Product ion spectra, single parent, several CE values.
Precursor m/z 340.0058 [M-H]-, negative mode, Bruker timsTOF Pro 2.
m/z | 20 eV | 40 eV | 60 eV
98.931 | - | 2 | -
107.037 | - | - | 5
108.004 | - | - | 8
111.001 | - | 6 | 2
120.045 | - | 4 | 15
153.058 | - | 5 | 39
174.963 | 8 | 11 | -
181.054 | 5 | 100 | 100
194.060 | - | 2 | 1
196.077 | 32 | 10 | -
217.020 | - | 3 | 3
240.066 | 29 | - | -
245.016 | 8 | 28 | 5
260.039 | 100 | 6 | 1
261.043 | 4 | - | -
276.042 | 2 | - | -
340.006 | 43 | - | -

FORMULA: C14H12ClNO5S
SMILES: CN(c1cccc(O)c1)S(=O)(=O)c1ccc(C(=O)O)cc1Cl
